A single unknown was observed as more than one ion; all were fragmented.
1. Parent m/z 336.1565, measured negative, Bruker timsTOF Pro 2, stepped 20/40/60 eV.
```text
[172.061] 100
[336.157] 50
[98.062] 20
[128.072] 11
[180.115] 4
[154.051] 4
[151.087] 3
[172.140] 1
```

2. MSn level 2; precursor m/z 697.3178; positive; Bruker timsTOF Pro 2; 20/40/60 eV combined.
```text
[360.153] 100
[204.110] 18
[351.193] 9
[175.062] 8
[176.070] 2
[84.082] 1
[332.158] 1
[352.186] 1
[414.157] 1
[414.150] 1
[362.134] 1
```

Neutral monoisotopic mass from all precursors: 337.1638 from 336.1565 as [M-H]-; 337.1643 from 697.3178 as [2M+Na]+.
- Formula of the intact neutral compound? C16H23N3O5
- Which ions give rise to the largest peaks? from the [2M+Na]+ precursor, 360.153 C16H23N3NaO5+; 204.110 C9H15N3NaO+
- Write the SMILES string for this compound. CCc1n[nH]c(=O)c(CNC(=O)C2CC(C)C(C(=O)O)O2)c1CC
